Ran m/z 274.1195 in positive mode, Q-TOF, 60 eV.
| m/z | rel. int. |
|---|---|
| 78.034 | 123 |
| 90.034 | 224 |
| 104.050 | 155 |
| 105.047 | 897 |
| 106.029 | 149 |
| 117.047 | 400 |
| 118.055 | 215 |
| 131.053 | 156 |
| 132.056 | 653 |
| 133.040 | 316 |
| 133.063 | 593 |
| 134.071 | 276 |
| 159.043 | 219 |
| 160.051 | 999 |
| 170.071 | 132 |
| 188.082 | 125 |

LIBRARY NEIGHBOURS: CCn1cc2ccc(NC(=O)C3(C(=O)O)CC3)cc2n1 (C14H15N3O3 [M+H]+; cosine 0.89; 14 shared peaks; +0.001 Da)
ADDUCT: [M+H]+
CANDIDATE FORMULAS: C11H16FN3O4 (-1.0 ppm), C11H22ClF2NS (-2.7 ppm), C14H15N3O3 (+3.2 ppm), C9H21FNO5P (-7.0 ppm), C8H16N7O2P (+7.0 ppm); 24 CHNOPSFCl formulas within 10 ppm
FORMULA: C14H15N3O3
FRAGMENTS: 188.082 C10H10N3O+, 170.071 C10H8N3+, 160.051 C8H6N3O+, 134.071 C7H8N3+, 132.056 C7H6N3+, 118.055 C7H6N2+, 117.047 C7H5N2+
SMILES: CCn1ncc2ccc(NC(=O)C3(C(=O)O)CC3)cc21
NAME: 1-[(1-ethyl-1H-indazol-6-yl)carbamoyl]cyclopropane-1-carboxylic acid
